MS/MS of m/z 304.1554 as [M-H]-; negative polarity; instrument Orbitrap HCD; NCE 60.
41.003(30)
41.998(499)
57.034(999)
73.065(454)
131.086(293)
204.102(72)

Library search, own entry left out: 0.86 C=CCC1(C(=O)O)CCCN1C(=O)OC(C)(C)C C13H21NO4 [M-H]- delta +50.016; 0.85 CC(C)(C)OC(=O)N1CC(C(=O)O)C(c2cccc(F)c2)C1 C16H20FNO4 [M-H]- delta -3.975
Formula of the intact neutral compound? C17H23NO4
Informative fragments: 41.998 = cyanate
Structural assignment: Cc1ccc(C2CN(C(=O)OC(C)(C)C)CC2C(=O)O)cc1
